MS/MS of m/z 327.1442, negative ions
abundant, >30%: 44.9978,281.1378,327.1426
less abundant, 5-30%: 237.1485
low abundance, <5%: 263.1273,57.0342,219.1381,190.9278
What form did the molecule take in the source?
[M+HCOO]-
Molecule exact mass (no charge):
282.1467
Candidate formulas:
C9H23N4O4P (+1.1 ppm), C13H24F2O2S (-1.8 ppm), C16H23FOS (+2.2 ppm), C15H22O5 (-2.6 ppm), C11H18F4N4 (-2.7 ppm); 8 CHNOPSFCl formulas within 5 ppm
Provide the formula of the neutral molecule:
C15H22O5
Precursor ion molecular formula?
C16H23O7-
Losses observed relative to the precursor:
CH2O2 (formic acid from the adduct) to 281.1378
Molecule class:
Lipids and lipid-like molecules > Prenol lipids > Terpene lactones
What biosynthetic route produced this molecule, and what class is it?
Terpenoids; Sesquiterpenoids
Molecular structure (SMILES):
CC1(CO)CC2C(O)C3=C(CC(C)(O)C2C1)C(=O)OC3
Putative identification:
Lactarorufin B
The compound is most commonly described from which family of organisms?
Russulaceae
MS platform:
Orbitrap ID-X
CE:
merged NCE 15/20/60
